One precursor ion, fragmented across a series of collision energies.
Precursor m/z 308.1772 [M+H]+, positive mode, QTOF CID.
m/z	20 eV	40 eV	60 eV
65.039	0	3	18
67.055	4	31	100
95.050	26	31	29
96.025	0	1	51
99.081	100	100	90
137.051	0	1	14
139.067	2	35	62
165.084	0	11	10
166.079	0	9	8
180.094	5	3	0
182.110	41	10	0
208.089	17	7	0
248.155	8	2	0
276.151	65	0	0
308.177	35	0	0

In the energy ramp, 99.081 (C6H11O+) starts as the base peak and 67.055 (C5H7+) ends as it.
Assigned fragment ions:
276.151 C15H19FN3O+, 208.089 C10H11FN3O+, 182.110 C9H13FN3+, 165.084 C9H10FN2+, 139.067 C7H8FN2+, 137.051 C7H6FN2+, 99.081 C6H11O+, 96.025 C5H3FN+
From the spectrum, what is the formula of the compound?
C16H22FN3O2
What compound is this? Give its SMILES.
COC1(C(=O)N2CCN(c3ccc(F)cn3)CC2)CCCC1
